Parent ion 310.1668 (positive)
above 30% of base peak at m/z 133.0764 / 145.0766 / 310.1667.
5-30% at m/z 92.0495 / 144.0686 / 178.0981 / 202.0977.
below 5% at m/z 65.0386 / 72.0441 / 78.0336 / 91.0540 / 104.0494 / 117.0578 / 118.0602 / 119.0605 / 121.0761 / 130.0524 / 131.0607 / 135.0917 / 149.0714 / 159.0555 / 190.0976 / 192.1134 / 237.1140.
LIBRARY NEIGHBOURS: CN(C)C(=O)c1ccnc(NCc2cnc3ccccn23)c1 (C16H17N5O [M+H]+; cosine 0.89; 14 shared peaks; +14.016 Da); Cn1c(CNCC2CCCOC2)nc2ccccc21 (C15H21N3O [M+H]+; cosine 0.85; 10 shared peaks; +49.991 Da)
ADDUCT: [M+H]+
CANDIDATE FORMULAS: C17H19N5O (+1.8 ppm), C16H24ClN3O (-4.1 ppm), C11H24ClN5O3 (+8.9 ppm); 21 CHNOPSFCl formulas within 10 ppm
FORMULA: C17H19N5O
FRAGMENTS: 145.0766 C9H9N2+, 133.0764 C8H9N2+, 92.0495 C6H6N+
SMILES: Cc1cccn2c(CNc3cc(C(=O)N(C)C)ccn3)cnc12
INSTRUMENT: Bruker timsTOF Pro 2
COLLISION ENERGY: 20/40/60 eV combined
CCS: 177.9
